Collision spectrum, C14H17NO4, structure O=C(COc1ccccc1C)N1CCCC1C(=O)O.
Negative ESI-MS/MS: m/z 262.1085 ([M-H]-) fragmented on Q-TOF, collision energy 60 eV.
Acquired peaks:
strong (>30%): 107.050 [C7H7O-]
medium (5-30%): 114.055 [C5H8NO2-] 106.042 [C7H6O-]
Collision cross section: 235.4
